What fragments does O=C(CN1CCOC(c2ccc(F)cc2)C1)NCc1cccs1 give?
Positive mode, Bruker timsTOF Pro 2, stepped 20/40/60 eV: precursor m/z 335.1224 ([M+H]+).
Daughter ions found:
Major: 97.0110 [C5H5S+], 335.1230 [C17H20FN2O2S+]
Moderate: 109.0452 [C7H6F+], 148.0563 [C9H7FN+], 150.0712 [C9H9FN+], 194.0983 [C11H13FNO+], 197.0748 [C9H13N2OS+]
Minor: 103.0547 [C8H7+], 123.0609 [C8H8F+], 133.0450 [C9H6F+], 135.0537 [C7H7N2O+], 149.0632, 164.0874 [C10H11FN+], 238.1116 [C12H15FN2O2+]
CCS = 184.2
